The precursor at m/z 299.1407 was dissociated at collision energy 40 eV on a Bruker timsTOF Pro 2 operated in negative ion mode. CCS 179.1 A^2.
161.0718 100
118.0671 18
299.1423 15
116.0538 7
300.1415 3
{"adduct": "[M-H]-", "neutral_mass": "300.1474", "formula": "C17H20N2O3", "fragments": "161.0718 C9H9N2O-; 118.0671 C8H8N-", "smiles": "O=C(NC1C2CCC(C2)C1C(=O)O)C1CC1c1cccnc1"}
